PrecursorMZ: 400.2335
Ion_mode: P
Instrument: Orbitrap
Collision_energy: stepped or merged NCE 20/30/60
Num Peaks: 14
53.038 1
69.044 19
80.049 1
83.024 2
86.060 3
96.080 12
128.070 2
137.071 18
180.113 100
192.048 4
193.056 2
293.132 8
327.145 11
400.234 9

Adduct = [M+H]+
Formula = C21H29N5O3
Groups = amide, tertiary amine, benzene ring, piperidine
Smiles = Cc1noc(C2CCN(CC(=O)Nc3ccccc3C(=O)NCC(C)C)CC2)n1
